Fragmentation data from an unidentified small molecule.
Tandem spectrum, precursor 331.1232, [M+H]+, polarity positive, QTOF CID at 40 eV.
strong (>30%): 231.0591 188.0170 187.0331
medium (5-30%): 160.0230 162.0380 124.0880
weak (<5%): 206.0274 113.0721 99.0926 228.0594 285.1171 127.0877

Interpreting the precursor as [M+H]+ gives M = 331.1232 - 1.0073, i.e. 330.1159 Da.
69 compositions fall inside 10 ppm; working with C16H18N4O2S (+2.7 ppm; RDBE 10).
Explaining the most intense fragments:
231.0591 C12H11N2OS+, loss of C4H8N2O
188.0170 C10H6NOS+, loss of C6H13N3O
187.0331 C10H7N2S+, loss of C6H12N2O2
162.0380 C9H8NS+, loss of C7H11N3O2
160.0230 C9H6NS+, loss of C7H13N3O2
124.0880 C6H10N3+, loss of C10H9NO2S
113.0721 C5H9N2O+, loss of C11H10N2OS
Which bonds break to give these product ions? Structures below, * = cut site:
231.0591 *CCNC(=O)c1nc(-c2ccccc2)cs1
188.0170 *C(=O)c1nc(-c2ccccc2)cs1
162.0380 *c1nc(-c2ccccc2)cs1
160.0230 *c1nc(-c2ccccc2)cs1
Structure: O=C1CN(CCNC(=O)c2nc(-c3ccccc3)cs2)CCN1 (C16H18N4O2S).
